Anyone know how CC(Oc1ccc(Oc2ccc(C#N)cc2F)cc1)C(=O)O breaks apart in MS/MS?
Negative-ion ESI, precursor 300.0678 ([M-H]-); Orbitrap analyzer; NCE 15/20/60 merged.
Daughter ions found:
228.046 (100); 120.026 (44); 100.019 (41); 208.040 (18); 300.066 (7); 126.035 (7); 180.045 (3)
